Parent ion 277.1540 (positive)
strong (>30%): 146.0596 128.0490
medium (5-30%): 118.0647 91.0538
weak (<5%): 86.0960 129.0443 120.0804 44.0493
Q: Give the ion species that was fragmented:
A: [M+H]+
Q: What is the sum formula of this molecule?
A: C15H20N2O3
Q: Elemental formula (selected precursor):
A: C15H21N2O3+
Q: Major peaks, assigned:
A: 146.0596 C9H8NO+, 128.0490 C9H6N+, 118.0647 C8H8N+, 91.0538 C7H7+
Q: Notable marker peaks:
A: 91.0538 = benzyl/tropylium, 86.0960 = leucine/isoleucine immonium
Q: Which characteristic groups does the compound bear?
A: carboxylic acid; urea; benzene ring
Q: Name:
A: (Indoline-1-carbonyl)-L-leucine
Q: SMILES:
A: CC(C)CC(NC(=O)N1CCc2ccccc21)C(=O)O
Q: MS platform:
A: Orbitrap ID-X
Q: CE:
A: NCE 60%
